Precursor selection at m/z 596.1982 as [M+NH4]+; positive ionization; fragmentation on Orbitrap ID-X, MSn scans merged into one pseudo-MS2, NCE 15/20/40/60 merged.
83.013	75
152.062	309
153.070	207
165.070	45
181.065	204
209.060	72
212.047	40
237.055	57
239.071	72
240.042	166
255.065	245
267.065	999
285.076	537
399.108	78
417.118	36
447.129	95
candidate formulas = C27H30O14 (+1.4 ppm), C23H35ClF4N2O4S2 (-3.3 ppm), C20H33Cl2N10O2PS (+3.5 ppm), C20H35FN2O12S2 (+4.9 ppm), C19H31N8O9PS (-4.9 ppm); 404 CHNOPSFCl formulas within 5 ppm
formula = C27H30O14
precursor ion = C27H34NO14+
fragments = 447.129 C22H23O10+; 399.108 C21H19O8+; 285.076 C16H13O5+; 267.065 C16H11O4+; 255.065 C15H11O4+; 240.042 C14H8O4+; 239.071 C15H11O3+; 83.013 C4H3O2+
class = Benzenoids > Anthracenes > Anthraquinones
groups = ketone; alcohol; methoxy; glycoside; benzene ring
smiles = c1(OC2OC(COC3OCC(O)C(O)C3O)C(O)C(O)C2O)cc2c(c(OC)c1CO)C(=O)c1ccccc1C2=O
name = damnacanthol-3-O-beta-primeveroside
main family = Rubiaceae
